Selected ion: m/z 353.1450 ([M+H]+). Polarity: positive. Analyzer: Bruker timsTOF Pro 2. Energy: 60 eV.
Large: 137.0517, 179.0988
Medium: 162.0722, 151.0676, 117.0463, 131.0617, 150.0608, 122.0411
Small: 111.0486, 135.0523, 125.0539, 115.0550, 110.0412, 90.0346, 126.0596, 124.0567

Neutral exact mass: 352.1369
Precursor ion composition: C16H22FN4O2S+
Which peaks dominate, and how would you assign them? 179.0988 C10H12FN2+; 162.0722 C10H9FN+; 151.0676 C8H8FN2+; 137.0517 C7H6FN2+; 122.0411 C7H5FN+
Which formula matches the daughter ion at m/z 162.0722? C10H9FN+
Give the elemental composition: C16H21FN4O2S
Can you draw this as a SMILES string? CC(C)n1cnc(S(=O)(=O)Nc2c(F)cccc2N2CCCC2)c1
Identify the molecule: N-[2-fluoro-6-(pyrrolidin-1-yl)phenyl]-1-(propan-2-yl)-1H-imidazole-4-sulfonamide
